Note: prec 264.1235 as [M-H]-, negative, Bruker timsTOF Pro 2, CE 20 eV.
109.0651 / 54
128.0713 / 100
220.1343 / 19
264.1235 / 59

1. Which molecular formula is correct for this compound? C14H19NO4
2. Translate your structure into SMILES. Cc1ccc(CCC(=O)N2CCCC(C(=O)O)C2)o1
